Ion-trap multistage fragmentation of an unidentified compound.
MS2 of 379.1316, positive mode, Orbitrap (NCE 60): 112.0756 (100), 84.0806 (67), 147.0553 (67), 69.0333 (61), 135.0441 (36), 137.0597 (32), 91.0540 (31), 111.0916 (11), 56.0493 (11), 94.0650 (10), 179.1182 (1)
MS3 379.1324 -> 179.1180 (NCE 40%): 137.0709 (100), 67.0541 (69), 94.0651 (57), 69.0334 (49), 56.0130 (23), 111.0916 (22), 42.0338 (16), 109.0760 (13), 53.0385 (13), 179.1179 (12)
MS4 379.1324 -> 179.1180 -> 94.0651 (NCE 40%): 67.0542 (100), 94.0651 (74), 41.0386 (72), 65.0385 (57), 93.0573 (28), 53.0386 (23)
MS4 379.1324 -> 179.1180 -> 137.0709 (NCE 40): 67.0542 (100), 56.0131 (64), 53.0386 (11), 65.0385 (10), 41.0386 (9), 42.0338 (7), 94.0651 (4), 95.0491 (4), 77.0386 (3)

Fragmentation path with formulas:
C18H23N2O5S+ -(C8H8O4S)-> C10H15N2O+ -(C4H7NO)-> C6H8N+
C18H23N2O5S+ -(C8H8O4S)-> C10H15N2O+ -(C3H6)-> C7H9N2O+
Question: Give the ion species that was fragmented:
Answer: [M+H]+
Question: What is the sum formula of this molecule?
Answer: C18H22N2O5S
Question: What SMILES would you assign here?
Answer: O=S(=O)(NC(=O)C1CCN(C(=O)C2CC2)CC1)c1ccc2c(c1)CCO2
